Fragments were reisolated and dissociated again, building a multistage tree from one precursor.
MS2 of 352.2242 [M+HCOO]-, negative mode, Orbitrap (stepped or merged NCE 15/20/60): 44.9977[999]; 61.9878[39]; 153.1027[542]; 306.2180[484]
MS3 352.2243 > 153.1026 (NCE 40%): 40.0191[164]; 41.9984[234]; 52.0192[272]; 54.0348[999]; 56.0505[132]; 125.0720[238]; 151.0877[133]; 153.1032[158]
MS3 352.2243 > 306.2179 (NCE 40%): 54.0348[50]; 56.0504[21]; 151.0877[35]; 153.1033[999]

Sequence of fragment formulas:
C18H30N3O4- -(C10H17NO3)-> C8H13N2O-
C18H30N3O4- -(CH2O2)-> C17H28N3O2-
FORMULA	C17H29N3O2
SMILES	N(C(=O)N1CCCC1C(=O)NC1CC1)C(C)C1CCCCC1
